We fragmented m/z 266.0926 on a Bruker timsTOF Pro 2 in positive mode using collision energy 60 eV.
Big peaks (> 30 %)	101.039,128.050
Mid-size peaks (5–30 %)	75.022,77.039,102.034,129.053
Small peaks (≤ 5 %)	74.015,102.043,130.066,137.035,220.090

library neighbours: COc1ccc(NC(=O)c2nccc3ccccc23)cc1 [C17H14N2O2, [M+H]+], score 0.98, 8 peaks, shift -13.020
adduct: [M+H]+
formula: C15H11N3O2
diagnostic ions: 77.039 = phenyl
groups: amide; benzene ring; pyridine
name: N-(4-hydroxypyridin-3-yl)isoquinoline-1-carboxamide
smiles: O=C(Nc1cnccc1O)c1nccc2ccccc12
